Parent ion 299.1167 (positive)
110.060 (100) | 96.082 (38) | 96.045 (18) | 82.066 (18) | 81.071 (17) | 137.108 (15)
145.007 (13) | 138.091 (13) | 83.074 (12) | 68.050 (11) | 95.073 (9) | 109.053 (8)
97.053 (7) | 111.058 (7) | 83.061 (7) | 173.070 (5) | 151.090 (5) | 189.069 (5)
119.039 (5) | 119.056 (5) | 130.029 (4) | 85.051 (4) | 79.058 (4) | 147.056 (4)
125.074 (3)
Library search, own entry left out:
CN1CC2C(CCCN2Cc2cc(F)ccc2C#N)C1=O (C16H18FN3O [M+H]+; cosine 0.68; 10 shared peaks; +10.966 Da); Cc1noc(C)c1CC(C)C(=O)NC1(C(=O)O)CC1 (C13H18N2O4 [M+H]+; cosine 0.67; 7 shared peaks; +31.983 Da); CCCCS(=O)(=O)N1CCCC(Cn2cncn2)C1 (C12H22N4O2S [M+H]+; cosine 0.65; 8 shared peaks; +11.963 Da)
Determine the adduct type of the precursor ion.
[M+H]+
Which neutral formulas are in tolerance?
C12H18N4O3S (-1.8 ppm), C9H16F6N2O2 (-7.3 ppm), C11H23ClN2O3S (-7.9 ppm), C8H17F2N6O2P (-8.2 ppm), C15H14N4O3 (+9.5 ppm); 36 CHNOPSFCl formulas within 10 ppm
Determine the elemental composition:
C12H18N4O3S
Formula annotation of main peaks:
110.060 C6H8NO+; 96.082 C6H10N+; 96.045 C5H6NO+; 82.066 C5H8N+; 81.071 C6H9+
SMILES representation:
CN1CC2C(CCCN2S(=O)(=O)c2ccnn2C)C1=O
Which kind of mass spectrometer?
Bruker timsTOF Pro 2
CE:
40 eV
Collision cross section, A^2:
165.4
